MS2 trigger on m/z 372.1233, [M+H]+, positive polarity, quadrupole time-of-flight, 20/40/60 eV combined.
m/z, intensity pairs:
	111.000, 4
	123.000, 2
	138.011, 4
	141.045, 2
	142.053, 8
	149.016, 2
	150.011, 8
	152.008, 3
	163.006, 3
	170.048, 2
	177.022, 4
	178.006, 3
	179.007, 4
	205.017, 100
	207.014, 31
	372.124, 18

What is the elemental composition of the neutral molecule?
C18H18ClN5O2
Translate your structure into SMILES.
c1(-n2cc(C(=O)N3CCN(Cc4ccon4)CC3)cn2)ccc(Cl)cc1
